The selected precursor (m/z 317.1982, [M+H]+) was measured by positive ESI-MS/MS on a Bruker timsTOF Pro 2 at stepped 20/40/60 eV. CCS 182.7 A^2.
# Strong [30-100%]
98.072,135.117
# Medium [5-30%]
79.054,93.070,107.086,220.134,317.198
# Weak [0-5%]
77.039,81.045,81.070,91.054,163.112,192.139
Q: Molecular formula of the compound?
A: C17H24N4O2
Q: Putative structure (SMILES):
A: Cn1ccc(NC(=O)CNC(=O)C23CC4CC(CC(C4)C2)C3)n1
Q: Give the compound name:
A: 2-[(adamantan-1-yl)formamido]-N-(1-methyl-1H-pyrazol-3-yl)acetamide
